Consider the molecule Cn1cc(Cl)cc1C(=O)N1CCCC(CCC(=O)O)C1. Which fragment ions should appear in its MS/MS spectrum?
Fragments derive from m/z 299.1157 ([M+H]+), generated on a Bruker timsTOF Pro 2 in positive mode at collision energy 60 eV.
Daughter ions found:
strong (>30%): 81.071 142.006
medium (5-30%): 79.041 114.011
